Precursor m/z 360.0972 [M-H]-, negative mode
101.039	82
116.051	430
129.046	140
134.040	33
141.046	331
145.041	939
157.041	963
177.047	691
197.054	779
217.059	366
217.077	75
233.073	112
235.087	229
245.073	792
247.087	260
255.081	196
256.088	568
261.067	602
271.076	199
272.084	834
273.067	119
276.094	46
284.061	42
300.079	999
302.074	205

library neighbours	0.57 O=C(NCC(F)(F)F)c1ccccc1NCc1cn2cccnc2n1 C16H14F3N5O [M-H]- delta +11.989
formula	C18H14F3N3O2
smiles	O=C(Nc1ccccc1C(=O)NCC(F)(F)F)c1ccc2cc[nH]c2c1
instrument	Bruker timsTOF Pro 2
collision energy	40 eV
ccs	177.2
